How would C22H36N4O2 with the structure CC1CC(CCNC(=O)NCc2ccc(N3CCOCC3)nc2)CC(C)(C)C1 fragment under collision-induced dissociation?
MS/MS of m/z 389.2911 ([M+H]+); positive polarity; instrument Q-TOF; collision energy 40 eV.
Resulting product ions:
| m/z | rel. int. | ion |
|---|---|---|
| 220.109 | 100 | C11H14N3O2+ |
| 177.103 | 74 | C10H13N2O+ |
| 389.292 | 33 | C22H37N4O2+ |
| 176.082 | 17 | C9H10N3O+ |
| 165.103 | 13 | C9H13N2O+ |
| 194.130 | 4 | C10H16N3O+ |
CCS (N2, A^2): 201.4
